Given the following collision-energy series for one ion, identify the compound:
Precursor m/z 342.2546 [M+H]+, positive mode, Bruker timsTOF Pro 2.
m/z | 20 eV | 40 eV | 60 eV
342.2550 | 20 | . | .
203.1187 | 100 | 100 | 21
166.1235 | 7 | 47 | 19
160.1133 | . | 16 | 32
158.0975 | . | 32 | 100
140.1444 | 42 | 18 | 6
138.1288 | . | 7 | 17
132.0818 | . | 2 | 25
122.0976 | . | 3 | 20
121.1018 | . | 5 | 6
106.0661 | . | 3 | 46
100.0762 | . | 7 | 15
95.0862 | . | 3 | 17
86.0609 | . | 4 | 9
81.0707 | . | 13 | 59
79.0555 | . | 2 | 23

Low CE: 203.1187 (C12H15N2O+) most intense. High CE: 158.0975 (C11H12N+) most intense.
- Interpreted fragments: 203.1187 C12H15N2O+, 166.1235 C10H16NO+, 160.1133 C11H14N+, 158.0975 C11H12N+, 140.1444 C9H18N+, 138.1288 C9H16N+, 132.0818 C9H10N+, 122.0976 C8H12N+
- Proposed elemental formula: C21H31N3O
- Annotation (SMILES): O=C(NCC1CCN(c2ccccc2)C1)N1CCCC1C1CCCC1
